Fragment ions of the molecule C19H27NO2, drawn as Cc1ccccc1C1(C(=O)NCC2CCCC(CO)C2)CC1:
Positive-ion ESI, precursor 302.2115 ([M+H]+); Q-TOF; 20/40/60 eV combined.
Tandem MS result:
131.0861 [999][C10H11+] 91.0546 [361][C7H7+] 302.2122 [354][C19H28NO2+] 159.0811 [193][C11H11O+] 116.0624 [91][C9H8+] 129.0704 [67][C10H9+] 284.2013 [59][C19H26NO+] 115.0545 [45][C9H7+] 105.0702 [45][C8H9+] 67.0546 [41][C5H7+] 109.1015 [40][C8H13+] 81.0702 [26][C6H9+]
Ion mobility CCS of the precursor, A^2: 174.5
